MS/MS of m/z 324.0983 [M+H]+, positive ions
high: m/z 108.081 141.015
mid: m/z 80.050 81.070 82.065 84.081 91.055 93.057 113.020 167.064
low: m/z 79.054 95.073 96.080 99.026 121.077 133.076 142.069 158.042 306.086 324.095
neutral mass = 323.0904
formula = C15H15F2N3OS
precursor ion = C15H16F2N3OS+
fragments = 141.015 C7H3F2O+; 84.081 C5H10N+; 82.065 C5H8N+
smiles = O=C(Nc1ncc(C2CCNCC2)s1)c1cc(F)cc(F)c1
instrument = Bruker timsTOF Pro 2
collision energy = 40 eV
ccs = 188.9
